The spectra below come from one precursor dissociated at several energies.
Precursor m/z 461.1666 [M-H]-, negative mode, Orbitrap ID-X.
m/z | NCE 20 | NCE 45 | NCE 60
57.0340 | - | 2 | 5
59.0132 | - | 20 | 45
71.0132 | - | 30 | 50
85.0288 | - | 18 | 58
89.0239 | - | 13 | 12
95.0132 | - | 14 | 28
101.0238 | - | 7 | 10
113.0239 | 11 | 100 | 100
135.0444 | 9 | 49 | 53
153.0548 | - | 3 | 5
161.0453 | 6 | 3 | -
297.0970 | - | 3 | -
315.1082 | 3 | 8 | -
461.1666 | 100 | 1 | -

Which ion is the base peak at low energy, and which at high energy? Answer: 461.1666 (C20H29O12-) and 113.0239 (C5H5O3-), respectively.
- Major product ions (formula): 135.0444 C8H7O2-; 113.0239 C5H5O3-; 95.0132 C5H3O2-; 89.0239 C3H5O3-; 85.0288 C4H5O2-; 71.0132 C3H3O2-; 59.0132 C2H3O2-
- State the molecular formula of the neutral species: C20H30O12
- Which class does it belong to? Organic oxygen compounds / Organooxygen compounds
- Inferred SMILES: CC1OC(OC2C(O)C(CO)OC(OCCc3ccc(O)c(O)c3)C2O)C(O)C(O)C1O
- Name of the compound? Verbasoside
